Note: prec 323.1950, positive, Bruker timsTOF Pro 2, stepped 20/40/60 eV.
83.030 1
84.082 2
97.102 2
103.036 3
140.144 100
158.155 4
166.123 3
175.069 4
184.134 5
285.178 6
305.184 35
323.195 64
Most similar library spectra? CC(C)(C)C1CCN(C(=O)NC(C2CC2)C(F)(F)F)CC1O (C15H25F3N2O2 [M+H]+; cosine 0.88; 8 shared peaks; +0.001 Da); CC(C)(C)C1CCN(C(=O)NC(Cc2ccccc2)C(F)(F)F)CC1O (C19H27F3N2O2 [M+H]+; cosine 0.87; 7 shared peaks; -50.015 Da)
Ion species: [M+H]+
Q: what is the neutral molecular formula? C15H25F3N2O2
Present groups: alcohol, urea, piperidine, trifluoromethyl
Which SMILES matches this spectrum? CC(C)(C)C1CCN(C(=O)NCC2(C(F)(F)F)CC2)CC1O
